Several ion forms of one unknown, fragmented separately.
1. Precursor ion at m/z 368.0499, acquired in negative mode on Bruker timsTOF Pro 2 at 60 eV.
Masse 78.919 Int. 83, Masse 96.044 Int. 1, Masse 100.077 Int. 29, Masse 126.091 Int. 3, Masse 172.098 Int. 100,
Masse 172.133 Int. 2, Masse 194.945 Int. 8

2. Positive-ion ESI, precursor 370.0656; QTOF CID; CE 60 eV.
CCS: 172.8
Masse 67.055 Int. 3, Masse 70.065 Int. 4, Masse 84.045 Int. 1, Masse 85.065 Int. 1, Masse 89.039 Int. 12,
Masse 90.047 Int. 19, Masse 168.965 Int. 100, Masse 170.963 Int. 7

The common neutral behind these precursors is 369.0572 from 368.0499 as [M-H]-; 369.0583 from 370.0656 as [M+H]+.
Q: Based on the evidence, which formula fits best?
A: C16H20BrNO4
Q: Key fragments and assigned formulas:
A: from the [M+H]+ precursor, 168.965 C7H6Br+; 90.047 C7H6+; 89.039 C7H5+; 70.065 C4H8N+
Q: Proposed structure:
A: O=C(O)CCN(C(=O)Cc1ccccc1Br)C1CCOCC1
Q: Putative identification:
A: 3-[2-(2-bromophenyl)-N-(oxan-4-yl)acetamido]propanoic acid
